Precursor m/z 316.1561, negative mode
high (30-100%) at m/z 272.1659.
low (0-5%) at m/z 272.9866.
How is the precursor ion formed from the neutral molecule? [M-H]-
Mass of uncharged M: 317.1627
What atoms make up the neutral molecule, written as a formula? C18H23NO4
What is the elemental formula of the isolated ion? C18H22NO4-
Calc. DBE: 8
Which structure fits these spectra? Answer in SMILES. CC(C)COC1CCN(Cc2ccc3oc(C(=O)O)cc3c2)C1
Instrument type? Bruker timsTOF Pro 2
Energy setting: 20 eV
Collision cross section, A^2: 220.3
